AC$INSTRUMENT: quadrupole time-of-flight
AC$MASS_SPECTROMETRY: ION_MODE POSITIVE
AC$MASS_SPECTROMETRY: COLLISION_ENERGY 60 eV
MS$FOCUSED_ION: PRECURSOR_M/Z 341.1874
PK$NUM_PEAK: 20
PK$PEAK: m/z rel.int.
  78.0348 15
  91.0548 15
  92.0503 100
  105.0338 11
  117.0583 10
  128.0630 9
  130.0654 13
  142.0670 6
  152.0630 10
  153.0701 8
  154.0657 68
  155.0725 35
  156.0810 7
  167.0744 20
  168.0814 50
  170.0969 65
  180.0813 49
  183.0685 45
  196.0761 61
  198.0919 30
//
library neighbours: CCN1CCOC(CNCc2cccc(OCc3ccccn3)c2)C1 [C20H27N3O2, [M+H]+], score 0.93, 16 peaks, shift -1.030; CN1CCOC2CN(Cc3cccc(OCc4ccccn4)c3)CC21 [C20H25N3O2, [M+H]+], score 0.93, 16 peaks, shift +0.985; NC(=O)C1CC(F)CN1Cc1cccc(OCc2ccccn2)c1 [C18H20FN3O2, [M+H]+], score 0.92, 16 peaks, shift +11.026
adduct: [M+H]+
candidate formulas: C10H22F6N6 (-2.6 ppm), C12H26ClFN6O2 (+3.4 ppm), C15H30FO5P (-4.0 ppm), C20H24N2O3 (+4.2 ppm), C17H25F5O (-7.2 ppm); 40 CHNOPSFCl formulas within 10 ppm
formula: C20H24N2O3
precursor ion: C20H25N2O3+
fragments: 170.0969 C12H12N+, 154.0657 C11H8N+, 92.0503 C6H6N+
smiles: c1ccc(COc2cccc(CN3CCOCC34CCOC4)c2)nc1
